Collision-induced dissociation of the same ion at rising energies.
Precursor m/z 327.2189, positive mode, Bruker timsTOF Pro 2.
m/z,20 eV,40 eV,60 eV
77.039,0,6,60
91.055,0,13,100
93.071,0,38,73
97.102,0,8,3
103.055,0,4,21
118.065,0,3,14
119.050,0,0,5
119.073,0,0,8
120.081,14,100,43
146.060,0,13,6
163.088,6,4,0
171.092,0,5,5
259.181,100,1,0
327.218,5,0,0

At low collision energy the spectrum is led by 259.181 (C16H23N2O+); at high energy, 91.055 (C7H7+) takes over.
Adduct	[M+H]+
Formula	C19H26N4O
Smiles	CC1(C)CCCC1NC(=O)NCc1ccc(Cn2cccn2)cc1
